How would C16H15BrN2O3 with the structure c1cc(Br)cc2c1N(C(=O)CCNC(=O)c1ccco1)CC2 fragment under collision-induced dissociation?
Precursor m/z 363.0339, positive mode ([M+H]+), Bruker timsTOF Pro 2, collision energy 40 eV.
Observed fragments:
252.003,4 [C11H11BrNO+] 173.083,6 [C11H11NO+] 166.051,10 [C8H8NO3+] 124.040,62 [C6H6NO2+] 119.074,6 [C8H9N+] 112.040,17 [C5H6NO2+] 95.013,100 [C5H3O2+].
CCS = 177.5
